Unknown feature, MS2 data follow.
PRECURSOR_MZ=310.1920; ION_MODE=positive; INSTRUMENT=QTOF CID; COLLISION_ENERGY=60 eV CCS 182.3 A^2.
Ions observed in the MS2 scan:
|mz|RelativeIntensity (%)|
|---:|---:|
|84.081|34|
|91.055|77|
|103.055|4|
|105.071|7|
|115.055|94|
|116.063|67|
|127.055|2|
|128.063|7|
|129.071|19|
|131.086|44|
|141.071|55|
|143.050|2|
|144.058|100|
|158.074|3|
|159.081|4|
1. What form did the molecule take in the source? [M+H]+
2. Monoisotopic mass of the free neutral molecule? 309.1841
3. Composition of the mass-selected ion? C19H24N3O+
4. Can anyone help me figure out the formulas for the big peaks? 144.058 C8H6N3+, 141.071 C11H9+, 131.086 C10H11+, 129.071 C10H9+, 116.063 C9H8+, 115.055 C9H7+, 91.055 C7H7+, 84.081 C5H10N+
5. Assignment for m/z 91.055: C7H7+
6. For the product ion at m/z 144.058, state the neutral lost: C11H18O
7. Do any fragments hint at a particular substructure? 91.055 = benzyl/tropylium
8. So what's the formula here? C19H23N3O
9. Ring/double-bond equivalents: 10
10. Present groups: amide; benzene ring; pyrrolidine; pyrazole
11. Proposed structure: Cc1cccc(C2CC2C(=O)N2CCCC2Cn2cccn2)c1
